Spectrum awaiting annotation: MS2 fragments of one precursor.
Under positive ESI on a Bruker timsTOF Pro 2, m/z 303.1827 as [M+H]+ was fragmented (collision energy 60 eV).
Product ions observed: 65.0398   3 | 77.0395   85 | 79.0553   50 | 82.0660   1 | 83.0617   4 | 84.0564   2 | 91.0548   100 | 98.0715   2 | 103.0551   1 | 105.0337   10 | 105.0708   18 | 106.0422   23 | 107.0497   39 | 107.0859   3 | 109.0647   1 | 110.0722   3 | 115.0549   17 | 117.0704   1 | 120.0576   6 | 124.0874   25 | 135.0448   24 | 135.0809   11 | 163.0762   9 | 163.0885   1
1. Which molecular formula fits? C16H22N4O2
2. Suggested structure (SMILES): CCOc1cc(C(=O)NCC(C)c2nncn2C)ccc1C
